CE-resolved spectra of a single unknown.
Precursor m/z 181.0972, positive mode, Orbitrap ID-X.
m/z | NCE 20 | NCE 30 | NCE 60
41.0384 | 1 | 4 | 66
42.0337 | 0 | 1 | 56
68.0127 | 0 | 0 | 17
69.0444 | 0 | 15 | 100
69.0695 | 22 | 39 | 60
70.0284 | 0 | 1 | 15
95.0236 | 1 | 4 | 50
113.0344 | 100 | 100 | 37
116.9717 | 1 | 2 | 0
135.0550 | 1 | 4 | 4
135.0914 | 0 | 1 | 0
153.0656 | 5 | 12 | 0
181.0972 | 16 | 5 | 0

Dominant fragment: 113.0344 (C4H5N2O2+) at low energy, 69.0444 (C3H5N2+) at high energy.
Which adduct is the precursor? [M+H]+. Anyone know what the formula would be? C9H12N2O2. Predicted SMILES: O=C(O)c1cnn(C2CCCC2)c1.
